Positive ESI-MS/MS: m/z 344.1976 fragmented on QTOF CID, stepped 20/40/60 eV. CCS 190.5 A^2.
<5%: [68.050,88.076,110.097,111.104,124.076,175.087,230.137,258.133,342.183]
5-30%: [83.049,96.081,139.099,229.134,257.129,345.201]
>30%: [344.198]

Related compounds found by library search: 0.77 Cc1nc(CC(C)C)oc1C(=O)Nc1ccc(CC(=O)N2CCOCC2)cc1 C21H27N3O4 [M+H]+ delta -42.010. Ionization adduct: [M+H]+. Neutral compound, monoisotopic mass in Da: 343.1896. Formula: C19H25N3O3. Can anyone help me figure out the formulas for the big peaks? 257.129 C15H17N2O2+; 229.134 C14H17N2O+; 96.081 C6H10N+. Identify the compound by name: 4-{2-[(3S,4S)-3-methyl-4-(morpholine-4-carbonyl)pyrrolidin-1-yl]ethoxy}benzonitrile. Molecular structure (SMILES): CC1CN(CCOc2ccc(C#N)cc2)CC1C(=O)N1CCOCC1.
